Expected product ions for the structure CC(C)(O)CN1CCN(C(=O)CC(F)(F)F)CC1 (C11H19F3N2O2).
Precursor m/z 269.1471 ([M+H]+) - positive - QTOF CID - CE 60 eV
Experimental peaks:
68.996 4
70.067 3 C4H8N+
82.066 3 C5H8N+
83.011 43 C2H2F3+
83.061 6 C4H7N2+
91.000 47 C3HF2O+
96.025 3
97.077 3 C5H9N2+
98.098 10 C6H12N+
111.006 100 C3H2F3O+
140.051 9
180.064 8 C7H9F3NO+
